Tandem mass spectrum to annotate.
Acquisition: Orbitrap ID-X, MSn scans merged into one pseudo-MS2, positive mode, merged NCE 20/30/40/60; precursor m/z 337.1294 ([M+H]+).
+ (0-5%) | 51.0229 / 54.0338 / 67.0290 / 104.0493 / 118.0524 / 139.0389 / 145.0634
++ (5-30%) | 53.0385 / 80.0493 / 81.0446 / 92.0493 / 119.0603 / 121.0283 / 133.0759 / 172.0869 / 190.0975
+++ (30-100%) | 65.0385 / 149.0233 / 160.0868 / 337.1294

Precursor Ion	C18H17N4O3+
Formula	C18H16N4O3
Groups	amide, benzene ring, pyrazole, pyrimidine
Smiles	c12cc(C)nn1c1c(cn2)CN(C(=O)c2ccc3c(c2)OCO3)CC1
